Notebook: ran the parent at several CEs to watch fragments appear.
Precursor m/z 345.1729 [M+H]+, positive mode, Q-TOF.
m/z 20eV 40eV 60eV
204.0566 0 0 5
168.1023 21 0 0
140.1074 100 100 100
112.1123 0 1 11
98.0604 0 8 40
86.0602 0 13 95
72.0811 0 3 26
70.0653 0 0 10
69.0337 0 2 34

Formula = C18H21FN4O2
Smiles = CC(C)C(C(=O)Nc1ccc(-n2cccn2)c(F)c1)N1CCCC1=O
